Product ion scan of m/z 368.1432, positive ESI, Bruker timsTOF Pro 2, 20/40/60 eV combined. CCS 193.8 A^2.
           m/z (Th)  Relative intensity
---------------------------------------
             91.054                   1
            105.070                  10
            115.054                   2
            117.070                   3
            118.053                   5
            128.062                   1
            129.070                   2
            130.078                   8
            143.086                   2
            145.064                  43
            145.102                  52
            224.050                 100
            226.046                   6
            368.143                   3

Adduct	[M+H]+
Formula	C20H21N3O2S
Smiles	Cc1ccc2c(c1)C(Nc1ncnc3ccc(S(C)(=O)=O)cc13)CCC2
